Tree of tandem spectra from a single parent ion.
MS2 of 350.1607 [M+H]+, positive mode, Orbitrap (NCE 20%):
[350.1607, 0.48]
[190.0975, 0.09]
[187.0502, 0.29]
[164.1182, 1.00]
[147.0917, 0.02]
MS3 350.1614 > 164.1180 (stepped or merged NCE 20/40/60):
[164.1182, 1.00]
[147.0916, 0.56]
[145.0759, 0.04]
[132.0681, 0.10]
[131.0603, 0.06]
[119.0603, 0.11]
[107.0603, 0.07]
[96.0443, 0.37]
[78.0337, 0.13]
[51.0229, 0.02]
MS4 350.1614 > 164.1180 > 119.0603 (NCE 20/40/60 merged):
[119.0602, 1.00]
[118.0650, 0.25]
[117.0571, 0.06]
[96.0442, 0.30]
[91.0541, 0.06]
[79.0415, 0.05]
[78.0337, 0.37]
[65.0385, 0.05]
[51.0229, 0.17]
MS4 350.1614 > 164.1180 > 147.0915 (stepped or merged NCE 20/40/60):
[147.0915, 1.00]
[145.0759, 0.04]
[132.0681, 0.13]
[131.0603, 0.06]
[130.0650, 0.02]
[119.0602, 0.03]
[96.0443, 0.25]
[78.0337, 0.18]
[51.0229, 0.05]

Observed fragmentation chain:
C19H20N5O2+ -(C10H6N2O2)-> C9H14N3+ -(C2H7N)-> C7H7N2+
C19H20N5O2+ -(C10H6N2O2)-> C9H14N3+ -(H3N)-> C9H11N2+
FORMULA: C19H19N5O2
SMILES: C(C(=O)NC1CCN(c2ccccn2)C1)c1n[nH]c(=O)c2ccccc12
